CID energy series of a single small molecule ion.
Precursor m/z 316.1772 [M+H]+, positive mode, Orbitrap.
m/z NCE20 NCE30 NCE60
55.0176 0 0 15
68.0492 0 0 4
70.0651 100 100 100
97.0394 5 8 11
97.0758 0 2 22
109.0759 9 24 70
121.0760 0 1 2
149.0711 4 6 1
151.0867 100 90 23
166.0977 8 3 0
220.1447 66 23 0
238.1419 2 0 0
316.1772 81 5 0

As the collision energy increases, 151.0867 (C8H11N2O+) gives way to 70.0651 (C4H8N+) as the dominant ion.
Q: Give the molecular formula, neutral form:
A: C16H21N5O2
Q: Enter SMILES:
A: Cc1n[nH]c(C)c1CCC(=O)N1CCC(Oc2cccnn2)C1
